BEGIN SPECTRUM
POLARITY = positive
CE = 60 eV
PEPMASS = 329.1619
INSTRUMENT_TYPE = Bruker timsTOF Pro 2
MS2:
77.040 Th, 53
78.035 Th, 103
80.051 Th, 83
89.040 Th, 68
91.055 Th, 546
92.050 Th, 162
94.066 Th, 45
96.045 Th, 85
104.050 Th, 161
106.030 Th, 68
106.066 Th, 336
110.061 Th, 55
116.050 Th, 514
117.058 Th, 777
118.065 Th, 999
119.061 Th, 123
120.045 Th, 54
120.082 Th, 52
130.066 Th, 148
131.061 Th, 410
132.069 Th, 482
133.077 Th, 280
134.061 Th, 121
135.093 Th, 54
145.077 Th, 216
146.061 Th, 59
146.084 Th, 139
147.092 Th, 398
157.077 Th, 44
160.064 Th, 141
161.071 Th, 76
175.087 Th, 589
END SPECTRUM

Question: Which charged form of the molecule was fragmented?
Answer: [M+H]+
Question: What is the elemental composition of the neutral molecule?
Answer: C17H20N4O3
Question: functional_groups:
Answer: amide; lactam; pyridine
Question: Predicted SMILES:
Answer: Cc1noc(C)c1CC(=O)NC1CC(=O)N(C)C1c1cccnc1
